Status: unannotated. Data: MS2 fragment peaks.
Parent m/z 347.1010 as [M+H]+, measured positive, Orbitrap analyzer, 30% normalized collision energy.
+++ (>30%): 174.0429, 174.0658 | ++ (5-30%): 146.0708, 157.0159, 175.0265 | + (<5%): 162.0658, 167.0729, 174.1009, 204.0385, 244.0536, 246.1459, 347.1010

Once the [M+H]+ adduct is accounted for, M = 347.1010 - 1.0073 = 346.0937 Da.
formula_candidates=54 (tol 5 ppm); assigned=C15H15ClN6O2; error=-2.2 ppm; rdbe=11
Main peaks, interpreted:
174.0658 C9H8N3O+, loss of C6H8ClN3O
174.0429 C6H9ClN3O+, loss of C9H7N3O
162.0658 C8H8N3O+, loss of C7H8ClN3O
157.0159 C6H6ClN2O+, loss of C9H10N4O
146.0708 C8H8N3+, loss of C7H8ClN3O2
Substructures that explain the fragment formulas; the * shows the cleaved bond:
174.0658 *CCc1nc2cc[nH]n2c(=O)c1C*
174.0429 *N(*)C(=O)c1nn(CC)cc1Cl
157.0159 *C(=O)c1nn(CC)cc1Cl
Pretty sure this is CCn1cc(Cl)c(C(=O)N2CCc3nc4cc[nH]n4c(=O)c3C2)n1 - formula checks out as C15H15ClN6O2.
